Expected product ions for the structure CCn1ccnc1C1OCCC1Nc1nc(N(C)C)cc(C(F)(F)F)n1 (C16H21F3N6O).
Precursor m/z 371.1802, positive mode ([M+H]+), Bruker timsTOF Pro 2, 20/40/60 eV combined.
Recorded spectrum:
- s (30-100%): 371.181 [C16H22F3N6O+] 165.103 [C9H13N2O+] 353.170 [C16H20F3N6+]
- m (5-30%): 137.108 [C8H13N2+] 137.071 [C7H9N2O+] 147.092 [C9H11N2+] 109.076 [C6H9N2+] 341.170 [C15H20F3N6+] 219.086 [C8H10F3N4+] 275.112 [C11H14F3N4O+] 135.092 [C8H11N2+] 119.061 [C7H7N2+] 123.055 [C6H7N2O+] 207.086 [C7H10F3N4+]
- w (0-5%): 190.059 [C7H7F3N3+] 97.076 [C5H9N2+] 123.092 [C7H11N2+] 323.123 [C14H14F3N6+] 308.112 [C14H13F3N5+] 257.101 [C11H12F3N4+]
